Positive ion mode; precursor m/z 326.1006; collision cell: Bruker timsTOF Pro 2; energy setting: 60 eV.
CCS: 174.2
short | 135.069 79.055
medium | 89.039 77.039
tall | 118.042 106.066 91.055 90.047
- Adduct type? [M+H]+
- Monoisotopic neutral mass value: 325.0926
- Formula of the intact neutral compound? C16H14F3NO3
- Proposed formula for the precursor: C16H15F3NO3+
- Give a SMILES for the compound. c1ccc(OCC(F)(F)F)c(OCc2ccc(C(N)=O)cc2)c1
